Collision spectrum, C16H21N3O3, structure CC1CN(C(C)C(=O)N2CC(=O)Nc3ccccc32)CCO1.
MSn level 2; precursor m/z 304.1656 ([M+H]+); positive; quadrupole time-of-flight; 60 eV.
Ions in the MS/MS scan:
128.108  100% <C7H14NO+>; 70.066  20% <C4H8N+>; 98.097  19% <C6H12N+>; 84.081  14% <C5H10N+>; 113.084  5% <C6H11NO+>; 110.097  5% <C7H12N+>; 82.065  4% <C5H8N+>; 100.113  3% <C6H14N+>; 100.077  3% <C5H10NO+>; 98.061  3% <C5H8NO+>; 119.058  2%
